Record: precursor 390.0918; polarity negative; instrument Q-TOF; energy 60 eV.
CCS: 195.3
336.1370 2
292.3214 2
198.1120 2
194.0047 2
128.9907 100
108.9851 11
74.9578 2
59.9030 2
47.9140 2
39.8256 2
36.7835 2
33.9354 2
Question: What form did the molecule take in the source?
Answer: [M-H]-
Question: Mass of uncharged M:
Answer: 391.0987
Question: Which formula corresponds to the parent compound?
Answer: C20H19ClFNO4
Question: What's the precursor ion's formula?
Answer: C20H18ClFNO4-
Question: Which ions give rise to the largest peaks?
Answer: 128.9907 C6H3ClF-; 108.9851 C6H2Cl-
Question: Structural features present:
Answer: carboxylic acid; amide; benzene ring; aryl fluoride; aryl chloride
Question: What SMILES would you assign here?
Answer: O=C(CCc1ccc(C(=O)O)cc1)NC1CCOC1c1ccc(Cl)c(F)c1
Question: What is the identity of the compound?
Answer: 4-(2-{[2-(4-chloro-3-fluorophenyl)oxolan-3-yl]carbamoyl}ethyl)benzoic acid
